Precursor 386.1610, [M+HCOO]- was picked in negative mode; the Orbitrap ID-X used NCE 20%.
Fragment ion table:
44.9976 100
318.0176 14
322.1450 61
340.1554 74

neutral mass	341.1627
formula	C20H23NO4
rdbe	10
groups	amide; alcohol; methoxy; benzene ring
smiles	COc1cc(OC)cc(C(=O)NCC2(O)CCc3ccccc3C2)c1
